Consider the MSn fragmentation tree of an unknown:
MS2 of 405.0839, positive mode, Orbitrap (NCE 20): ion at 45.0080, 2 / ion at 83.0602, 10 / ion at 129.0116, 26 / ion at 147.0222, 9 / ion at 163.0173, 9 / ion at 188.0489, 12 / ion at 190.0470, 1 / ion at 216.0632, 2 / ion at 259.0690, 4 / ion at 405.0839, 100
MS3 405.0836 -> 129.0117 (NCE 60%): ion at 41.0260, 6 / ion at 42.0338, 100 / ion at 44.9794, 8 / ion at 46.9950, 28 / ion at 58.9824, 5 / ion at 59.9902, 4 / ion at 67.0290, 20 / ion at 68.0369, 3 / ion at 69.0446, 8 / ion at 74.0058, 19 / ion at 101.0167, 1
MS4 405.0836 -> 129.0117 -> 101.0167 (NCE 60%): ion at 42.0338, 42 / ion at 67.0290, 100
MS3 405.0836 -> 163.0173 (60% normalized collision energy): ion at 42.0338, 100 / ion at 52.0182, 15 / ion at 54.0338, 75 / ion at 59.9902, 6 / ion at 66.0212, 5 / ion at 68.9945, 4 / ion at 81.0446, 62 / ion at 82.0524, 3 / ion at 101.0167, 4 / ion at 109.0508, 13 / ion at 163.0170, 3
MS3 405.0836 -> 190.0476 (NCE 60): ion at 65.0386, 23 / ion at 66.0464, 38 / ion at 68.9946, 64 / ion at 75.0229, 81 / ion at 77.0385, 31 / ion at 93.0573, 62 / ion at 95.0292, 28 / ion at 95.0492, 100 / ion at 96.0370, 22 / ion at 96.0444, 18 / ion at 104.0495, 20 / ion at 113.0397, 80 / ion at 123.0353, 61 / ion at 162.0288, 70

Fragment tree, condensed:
C15H16F3N4O4S+ -(C11H11F3N2O3)-> C4H5N2OS+ -(CO)-> C3H5N2S+
C15H16F3N4O4S+ -(C11H9F3N2O)-> C4H7N2O3S+
C15H16F3N4O4S+ -(C7H9N3O3S)-> C8H7F3NO+
1. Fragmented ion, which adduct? [M+H]+
2. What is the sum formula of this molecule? C15H15F3N4O4S
3. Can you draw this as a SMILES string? Cn1cnc(S(=O)(=O)NC2CCN(c3cccc(OC(F)(F)F)c3)C2=O)c1
